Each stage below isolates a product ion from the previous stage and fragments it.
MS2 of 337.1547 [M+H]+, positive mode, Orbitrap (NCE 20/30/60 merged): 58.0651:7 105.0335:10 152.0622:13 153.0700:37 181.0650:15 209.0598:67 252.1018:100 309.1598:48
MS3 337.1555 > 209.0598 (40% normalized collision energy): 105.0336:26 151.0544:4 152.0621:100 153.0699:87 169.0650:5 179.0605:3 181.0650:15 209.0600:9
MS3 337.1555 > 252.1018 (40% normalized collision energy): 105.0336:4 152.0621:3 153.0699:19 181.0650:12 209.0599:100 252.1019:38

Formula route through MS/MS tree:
C20H21N2O3+ -(C6H12N2O)-> C14H9O2+
C20H21N2O3+ -(C4H7NO)-> C16H14NO2+
Question: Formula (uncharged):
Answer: C20H20N2O3
Question: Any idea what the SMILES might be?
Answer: CC1(C)C(=O)NCCN1C(=O)c1ccc(C(=O)c2ccccc2)cc1
Question: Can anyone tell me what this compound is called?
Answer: 4-(4-benzoylbenzoyl)-3,3-dimethylpiperazin-2-one
